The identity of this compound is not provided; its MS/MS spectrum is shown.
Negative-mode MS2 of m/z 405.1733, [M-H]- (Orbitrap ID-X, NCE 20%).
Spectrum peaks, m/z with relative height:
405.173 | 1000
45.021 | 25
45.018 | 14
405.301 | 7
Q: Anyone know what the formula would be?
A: C23H23FN4O2
Q: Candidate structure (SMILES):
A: O=C(Nc1c(C(=O)N2CCCCCC2)cnn1-c1ccccc1)c1cccc(F)c1
